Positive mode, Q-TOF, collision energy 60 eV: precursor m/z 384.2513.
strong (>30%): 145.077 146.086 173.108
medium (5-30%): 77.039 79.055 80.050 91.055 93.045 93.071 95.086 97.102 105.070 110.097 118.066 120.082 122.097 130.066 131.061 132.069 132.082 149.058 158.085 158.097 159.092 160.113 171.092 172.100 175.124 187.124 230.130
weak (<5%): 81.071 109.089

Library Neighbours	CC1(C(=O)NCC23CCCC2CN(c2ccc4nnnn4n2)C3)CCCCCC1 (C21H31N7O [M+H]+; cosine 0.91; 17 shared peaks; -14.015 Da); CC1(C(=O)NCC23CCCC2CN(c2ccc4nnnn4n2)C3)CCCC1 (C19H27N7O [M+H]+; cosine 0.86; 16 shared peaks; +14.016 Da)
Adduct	[M+H]+
Neutral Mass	383.2434
Formula	C20H29N7O
Precursor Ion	C20H30N7O+
Smiles	C(NC(=O)C(C)(C)C1CCC1)C12CCCC1CN(c1ccc3nnnn3n1)C2
